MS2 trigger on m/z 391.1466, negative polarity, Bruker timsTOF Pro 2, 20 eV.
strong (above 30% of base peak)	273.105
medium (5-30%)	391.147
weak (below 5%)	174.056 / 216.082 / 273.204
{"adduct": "[M-H]-", "candidate_formulas": "C23H21FN2O3 (+0.7 ppm), C14H24N4O9 (-1.2 ppm), C15H32Cl2FN2O2P (-6.0 ppm); 134 CHNOPSFCl formulas within 10 ppm", "formula": "C23H21FN2O3", "smiles": "O=C(Cc1ccccc1)NCC(=O)Nc1cccc(COc2cccc(F)c2)c1"}
